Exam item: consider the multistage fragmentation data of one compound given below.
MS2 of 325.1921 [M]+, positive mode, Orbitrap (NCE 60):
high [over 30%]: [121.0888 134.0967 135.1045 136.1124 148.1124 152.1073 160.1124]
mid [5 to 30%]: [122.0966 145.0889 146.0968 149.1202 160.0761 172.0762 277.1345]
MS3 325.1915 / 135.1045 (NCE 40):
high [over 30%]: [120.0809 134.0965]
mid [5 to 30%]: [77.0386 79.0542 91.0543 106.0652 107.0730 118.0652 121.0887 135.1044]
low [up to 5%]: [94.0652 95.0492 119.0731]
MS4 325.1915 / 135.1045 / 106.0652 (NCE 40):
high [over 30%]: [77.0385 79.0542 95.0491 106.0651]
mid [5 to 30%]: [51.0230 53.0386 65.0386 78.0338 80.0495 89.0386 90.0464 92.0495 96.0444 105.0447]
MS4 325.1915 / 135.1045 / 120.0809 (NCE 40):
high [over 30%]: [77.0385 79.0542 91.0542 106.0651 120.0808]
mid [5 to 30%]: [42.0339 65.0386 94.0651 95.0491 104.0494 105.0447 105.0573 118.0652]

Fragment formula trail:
C20H25N2O2+, minus C11H12NO2 gives C9H13N+, minus C2H5 gives C7H8N+
C20H25N2O2+, minus C11H12NO2 gives C9H13N+, minus CH3 gives C8H10N+
Q: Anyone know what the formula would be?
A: C20H25N2O2+
Q: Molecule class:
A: Alkaloids and derivatives / Macroline alkaloids
Q: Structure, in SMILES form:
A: CC=C1C[N+]2(C)C3CC1C(CO)C2Cc1c3[nH]c2ccc(O)cc12
Q: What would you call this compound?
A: Spegatrine
